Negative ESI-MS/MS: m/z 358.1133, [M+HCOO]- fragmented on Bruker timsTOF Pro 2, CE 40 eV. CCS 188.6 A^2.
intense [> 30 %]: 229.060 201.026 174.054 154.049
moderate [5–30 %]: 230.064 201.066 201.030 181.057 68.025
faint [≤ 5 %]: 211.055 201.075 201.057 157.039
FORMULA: C13H14F3N5O
GROUPS: alcohol; aniline nitrogen; pyridine; pyrrolidine; trifluoromethyl
SMILES: C(F)(F)(F)c1ccc(N2CCC(O)(Cn3ccnn3)C2)nc1
